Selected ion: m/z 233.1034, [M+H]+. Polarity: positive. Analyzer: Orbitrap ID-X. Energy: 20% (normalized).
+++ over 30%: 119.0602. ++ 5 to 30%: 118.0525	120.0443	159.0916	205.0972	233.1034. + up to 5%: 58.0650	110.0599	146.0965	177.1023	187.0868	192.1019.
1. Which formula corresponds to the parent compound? C11H12N4O2
2. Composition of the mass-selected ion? C11H13N4O2+
3. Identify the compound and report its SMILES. n1ccccc1-c1cn(C(C)(C)C(=O)O)nn1
